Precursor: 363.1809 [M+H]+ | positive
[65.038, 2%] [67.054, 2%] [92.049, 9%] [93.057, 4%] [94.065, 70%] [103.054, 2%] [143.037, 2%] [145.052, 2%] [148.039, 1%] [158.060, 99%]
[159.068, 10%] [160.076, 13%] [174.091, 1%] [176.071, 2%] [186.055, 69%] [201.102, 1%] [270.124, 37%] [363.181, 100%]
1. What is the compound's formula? C21H22N4O2
2. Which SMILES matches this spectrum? COc1ccc2nccc(C(=O)N3CCN(Cc4cccnc4)CC3)c2c1
3. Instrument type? Orbitrap ID-X
4. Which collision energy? NCE 20/30/60 merged
